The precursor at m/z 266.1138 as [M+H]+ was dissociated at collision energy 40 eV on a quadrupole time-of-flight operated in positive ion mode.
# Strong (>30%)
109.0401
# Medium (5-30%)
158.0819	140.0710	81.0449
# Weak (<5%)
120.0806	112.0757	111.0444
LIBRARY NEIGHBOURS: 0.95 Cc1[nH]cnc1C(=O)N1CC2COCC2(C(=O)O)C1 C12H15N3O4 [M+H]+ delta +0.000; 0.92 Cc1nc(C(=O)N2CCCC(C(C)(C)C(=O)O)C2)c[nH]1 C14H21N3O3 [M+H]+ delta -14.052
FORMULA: C12H15N3O4
SMILES: Cc1nc(C(=O)N2CC3COCC3(C(=O)O)C2)c[nH]1
